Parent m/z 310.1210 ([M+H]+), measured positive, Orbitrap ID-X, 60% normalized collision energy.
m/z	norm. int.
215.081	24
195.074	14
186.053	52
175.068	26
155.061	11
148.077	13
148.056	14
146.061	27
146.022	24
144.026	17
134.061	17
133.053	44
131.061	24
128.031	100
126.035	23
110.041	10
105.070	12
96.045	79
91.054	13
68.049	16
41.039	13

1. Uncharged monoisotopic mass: 309.1132
2. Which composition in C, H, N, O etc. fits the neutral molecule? C16H20ClNO3
3. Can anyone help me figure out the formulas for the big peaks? 146.061 C9H8NO+, 134.061 C8H8NO+, 133.053 C8H7NO+
4. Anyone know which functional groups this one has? amide; methoxy; benzene ring; aryl chloride
5. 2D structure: c1(OC)cc(Cl)c(OC)cc1NC(=O)C1CC2CCC1C2
